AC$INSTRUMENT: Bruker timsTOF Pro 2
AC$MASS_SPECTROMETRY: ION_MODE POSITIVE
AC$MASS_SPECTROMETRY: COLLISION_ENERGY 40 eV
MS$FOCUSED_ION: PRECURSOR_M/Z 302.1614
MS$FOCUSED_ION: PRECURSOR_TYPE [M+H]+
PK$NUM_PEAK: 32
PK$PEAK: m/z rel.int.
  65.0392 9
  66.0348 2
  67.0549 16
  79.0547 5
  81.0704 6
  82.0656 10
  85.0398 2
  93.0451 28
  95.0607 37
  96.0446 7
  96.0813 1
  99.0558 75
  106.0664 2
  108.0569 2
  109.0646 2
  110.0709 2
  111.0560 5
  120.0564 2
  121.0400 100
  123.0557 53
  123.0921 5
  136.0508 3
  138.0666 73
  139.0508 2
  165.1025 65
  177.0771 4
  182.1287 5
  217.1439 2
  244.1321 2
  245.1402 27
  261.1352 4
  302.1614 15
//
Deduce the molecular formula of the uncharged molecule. C15H19N5O2
What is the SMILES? Cc1nnc(CC2CCC(NC(=O)c3ccnnc3C)C2)o1
